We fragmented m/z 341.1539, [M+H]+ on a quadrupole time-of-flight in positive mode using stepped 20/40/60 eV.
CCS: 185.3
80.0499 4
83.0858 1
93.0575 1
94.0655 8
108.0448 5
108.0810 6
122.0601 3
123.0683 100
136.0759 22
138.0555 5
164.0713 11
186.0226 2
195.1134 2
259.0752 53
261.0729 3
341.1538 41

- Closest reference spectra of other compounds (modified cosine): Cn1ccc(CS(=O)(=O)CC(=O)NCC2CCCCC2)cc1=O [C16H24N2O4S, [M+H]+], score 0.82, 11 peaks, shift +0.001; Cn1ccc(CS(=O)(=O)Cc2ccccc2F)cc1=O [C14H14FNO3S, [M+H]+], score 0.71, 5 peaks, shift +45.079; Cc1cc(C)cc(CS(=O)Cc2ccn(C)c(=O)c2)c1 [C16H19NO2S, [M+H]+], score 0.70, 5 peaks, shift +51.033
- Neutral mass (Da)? 340.1457
- What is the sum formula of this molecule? C16H24N2O4S
- What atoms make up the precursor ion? C16H25N2O4S+
- What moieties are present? amide, sulfone, pyridine
- Predicted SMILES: CN(C(=O)CS(=O)(=O)Cc1ccn(C)c(=O)c1)C1CCCCC1
